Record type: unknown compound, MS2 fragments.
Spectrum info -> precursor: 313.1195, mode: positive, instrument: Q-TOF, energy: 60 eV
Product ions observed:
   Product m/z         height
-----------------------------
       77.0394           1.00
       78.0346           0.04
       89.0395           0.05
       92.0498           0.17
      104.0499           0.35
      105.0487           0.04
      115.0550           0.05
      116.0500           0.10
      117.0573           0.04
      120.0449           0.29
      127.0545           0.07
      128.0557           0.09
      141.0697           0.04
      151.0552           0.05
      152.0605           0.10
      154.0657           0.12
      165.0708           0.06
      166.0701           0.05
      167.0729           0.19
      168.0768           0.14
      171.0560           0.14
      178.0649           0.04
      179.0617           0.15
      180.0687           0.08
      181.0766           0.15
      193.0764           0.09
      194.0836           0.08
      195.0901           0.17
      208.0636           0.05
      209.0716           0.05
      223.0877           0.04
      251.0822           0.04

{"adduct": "[M+H]+", "formula": "C17H16N2O4", "smiles": "Cc1ccc(-c2nn(-c3ccccc3)cc2C(=O)OCCO)o1"}
